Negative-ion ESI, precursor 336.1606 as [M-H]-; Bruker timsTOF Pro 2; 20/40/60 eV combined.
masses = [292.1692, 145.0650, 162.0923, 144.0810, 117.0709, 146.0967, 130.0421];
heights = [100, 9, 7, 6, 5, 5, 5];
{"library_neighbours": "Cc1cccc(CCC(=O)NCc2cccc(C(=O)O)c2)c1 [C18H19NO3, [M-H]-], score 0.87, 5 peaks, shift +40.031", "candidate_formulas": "C21H23NO3 (+0.2 ppm), C14H23N7OS (-1.8 ppm), C16H32ClNS2 (+4.2 ppm), C11H24FN7O2S (-5.2 ppm); 37 CHNOPSFCl formulas within 10 ppm", "formula": "C21H23NO3", "smiles": "CC(CC(=O)N1CCCc2ccccc2C1)(C(=O)O)c1ccccc1"}
